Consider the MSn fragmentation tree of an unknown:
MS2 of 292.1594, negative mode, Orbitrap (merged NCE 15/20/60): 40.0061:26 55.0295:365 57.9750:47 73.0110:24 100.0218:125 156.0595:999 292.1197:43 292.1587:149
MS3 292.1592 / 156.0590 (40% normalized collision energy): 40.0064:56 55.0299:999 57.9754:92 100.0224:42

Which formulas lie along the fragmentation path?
C14H22N5S-, minus C8H12N2 gives C6H10N3S-
State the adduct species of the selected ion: [M-H]-. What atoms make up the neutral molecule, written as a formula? C14H23N5S. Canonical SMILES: CCCc1nsc(N(C)Cc2cc(C(C)(C)C)n[nH]2)n1.
